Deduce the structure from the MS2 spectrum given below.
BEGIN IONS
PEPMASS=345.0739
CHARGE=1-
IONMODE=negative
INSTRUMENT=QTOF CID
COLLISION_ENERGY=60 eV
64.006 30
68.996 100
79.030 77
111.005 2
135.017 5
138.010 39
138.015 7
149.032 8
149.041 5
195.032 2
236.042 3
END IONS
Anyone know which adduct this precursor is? [M-H]-. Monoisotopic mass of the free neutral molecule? 346.0808. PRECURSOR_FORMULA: C14H13ClF3N4O-. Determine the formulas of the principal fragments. 149.032 C5H4F3N2-; 135.017 C4H2F3N2-; 79.030 C4H3N2-; 68.996 CF3-. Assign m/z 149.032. C5H4F3N2-. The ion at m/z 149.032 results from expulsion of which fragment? C9H9ClN2O. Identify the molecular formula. C14H14ClF3N4O. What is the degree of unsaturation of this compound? 8. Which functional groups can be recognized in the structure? amide; aniline nitrogen; benzene ring; pyrazole; trifluoromethyl; aryl chloride. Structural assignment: CNC(=O)c1ccc(Cl)c(NCc2cc(C(F)(F)F)nn2C)c1.
